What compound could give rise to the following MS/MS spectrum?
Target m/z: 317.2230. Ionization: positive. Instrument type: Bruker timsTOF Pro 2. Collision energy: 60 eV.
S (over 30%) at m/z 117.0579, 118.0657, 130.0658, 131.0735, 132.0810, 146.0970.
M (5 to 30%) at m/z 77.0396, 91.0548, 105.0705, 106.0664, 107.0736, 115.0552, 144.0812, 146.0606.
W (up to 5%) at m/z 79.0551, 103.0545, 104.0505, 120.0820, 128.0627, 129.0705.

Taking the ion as [M+H]+, the neutral mass is 317.2230 - 1.0073 = 316.2157 Da.
10 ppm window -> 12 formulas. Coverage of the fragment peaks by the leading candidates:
C19H28N2O2 +2.0 ppm, 100%
C12H25FN8O +6.9 ppm, 38%
C14H26F2N6 -9.4 ppm, 38%
C19H28N2O2 is favoured by the fragmentation data (+2.0 ppm; RDBE 7).
Subformula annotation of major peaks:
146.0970 C10H12N+, loss of C9H17NO2
132.0810 C9H10N+, loss of C10H19NO2
131.0735 C9H9N+, loss of C10H20NO2
130.0658 C9H8N+, loss of C10H21NO2
118.0657 C8H8N+, loss of C11H21NO2
117.0579 C8H7N+, loss of C11H22NO2
91.0548 C7H7+, loss of C12H22N2O2; benzyl/tropylium
In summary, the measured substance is CN1CCC(C(=O)N2CCC(O)CC(C)(C)C2)c2ccccc21, of composition C19H28N2O2.
